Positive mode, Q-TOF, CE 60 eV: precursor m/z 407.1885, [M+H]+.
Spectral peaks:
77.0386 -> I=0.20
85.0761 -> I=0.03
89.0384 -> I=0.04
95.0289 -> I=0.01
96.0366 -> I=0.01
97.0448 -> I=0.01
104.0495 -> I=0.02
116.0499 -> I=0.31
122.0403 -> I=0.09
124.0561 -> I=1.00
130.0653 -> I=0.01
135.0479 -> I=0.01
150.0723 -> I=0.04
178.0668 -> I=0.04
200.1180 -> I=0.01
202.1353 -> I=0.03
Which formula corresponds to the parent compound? C23H23FN4O2. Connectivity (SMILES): c1cccc(N2CC(C(=O)N3CCN(Cc4ccc(C#N)cc4)CC3)CC2=O)c1F.
